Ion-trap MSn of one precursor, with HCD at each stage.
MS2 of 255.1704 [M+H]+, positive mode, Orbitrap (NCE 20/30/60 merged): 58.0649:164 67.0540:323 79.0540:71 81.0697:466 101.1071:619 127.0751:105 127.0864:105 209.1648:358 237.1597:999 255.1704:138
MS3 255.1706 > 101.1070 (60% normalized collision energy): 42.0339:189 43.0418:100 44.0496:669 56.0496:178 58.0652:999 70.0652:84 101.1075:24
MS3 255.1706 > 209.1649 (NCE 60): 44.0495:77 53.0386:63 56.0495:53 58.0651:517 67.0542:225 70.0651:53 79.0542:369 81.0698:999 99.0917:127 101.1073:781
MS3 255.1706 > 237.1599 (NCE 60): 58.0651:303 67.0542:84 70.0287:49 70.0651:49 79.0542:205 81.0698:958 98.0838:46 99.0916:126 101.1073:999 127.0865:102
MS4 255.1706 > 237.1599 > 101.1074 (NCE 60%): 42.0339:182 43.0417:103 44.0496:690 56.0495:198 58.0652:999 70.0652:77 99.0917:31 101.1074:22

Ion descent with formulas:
C13H23N2O3+ -(C8H10O3)-> C5H13N2+
C13H23N2O3+ -(CH2O2)-> C12H21N2O+
C13H23N2O3+ -(H2O)-> C13H21N2O2+ -(C8H8O2)-> C5H13N2+
formula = C13H22N2O3
smiles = CN1CCN(C(=O)CC2(C(=O)O)CCCC2)CC1
